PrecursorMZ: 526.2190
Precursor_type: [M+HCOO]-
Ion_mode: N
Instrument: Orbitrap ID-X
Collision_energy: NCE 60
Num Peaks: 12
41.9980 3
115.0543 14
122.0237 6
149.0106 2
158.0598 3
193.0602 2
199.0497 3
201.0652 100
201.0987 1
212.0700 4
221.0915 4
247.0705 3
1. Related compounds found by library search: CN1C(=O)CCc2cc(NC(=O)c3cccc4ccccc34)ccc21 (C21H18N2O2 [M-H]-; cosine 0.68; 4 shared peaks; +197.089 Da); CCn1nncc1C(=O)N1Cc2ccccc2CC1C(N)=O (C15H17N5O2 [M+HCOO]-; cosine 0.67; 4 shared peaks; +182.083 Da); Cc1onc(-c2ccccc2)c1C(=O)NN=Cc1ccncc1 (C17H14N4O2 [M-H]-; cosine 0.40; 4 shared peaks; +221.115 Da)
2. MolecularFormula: C26H31N3O6
3. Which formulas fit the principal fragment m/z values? 41.9980 CNO-
4. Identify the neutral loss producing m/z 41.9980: C26H32N2O7
5. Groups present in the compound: amide; carbamate; benzene ring
6. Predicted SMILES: CC(NC(=O)C1Cc2ccccc2CN1C(=O)OC(C)(C)C)C(=O)Nc1ccc2c(c1)OCCO2
